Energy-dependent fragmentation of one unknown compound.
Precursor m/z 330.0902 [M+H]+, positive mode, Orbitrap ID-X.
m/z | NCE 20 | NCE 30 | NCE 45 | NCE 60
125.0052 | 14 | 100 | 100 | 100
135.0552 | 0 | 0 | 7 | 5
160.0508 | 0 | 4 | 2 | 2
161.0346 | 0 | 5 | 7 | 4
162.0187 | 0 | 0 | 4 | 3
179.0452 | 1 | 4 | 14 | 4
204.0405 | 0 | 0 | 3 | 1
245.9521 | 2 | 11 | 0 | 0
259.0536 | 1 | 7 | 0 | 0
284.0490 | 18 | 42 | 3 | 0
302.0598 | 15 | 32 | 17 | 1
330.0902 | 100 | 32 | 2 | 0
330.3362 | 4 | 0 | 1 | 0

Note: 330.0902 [C16H16N3O3S+] is the top peak at low CE, replaced by 125.0052 [C6H5OS+] once the energy is high.
{"fragments": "302.0598 C14H12N3O3S+; 284.0490 C14H10N3O2S+; 125.0052 C6H5OS+", "formula": "C16H15N3O3S", "smiles": "CCOC(=O)c1cnn2ccc(NC(=O)c3cc(C)cs3)cc12"}
